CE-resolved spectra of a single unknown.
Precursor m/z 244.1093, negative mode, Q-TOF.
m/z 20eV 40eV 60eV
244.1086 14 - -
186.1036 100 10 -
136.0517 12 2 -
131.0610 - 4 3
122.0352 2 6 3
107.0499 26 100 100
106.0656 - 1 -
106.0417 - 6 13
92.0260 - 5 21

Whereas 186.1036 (C11H12N3-) is the most intense fragment under gentle conditions, 107.0499 (C7H7O-) prevails under harsh ones.
1. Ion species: [M-H]-
2. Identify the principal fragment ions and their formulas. 186.1036 C11H12N3-; 136.0517 C6H6N3O-; 107.0499 C7H7O-; 106.0417 C5H4N3-; 92.0260 C4H2N3-
3. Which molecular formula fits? C13H15N3O2
4. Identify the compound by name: N-(3-methyl-1H-pyrazol-5-yl)-2-(3-methylphenoxy)acetamide
5. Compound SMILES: Cc1cccc(OCC(=O)Nc2cc(C)n[nH]2)c1
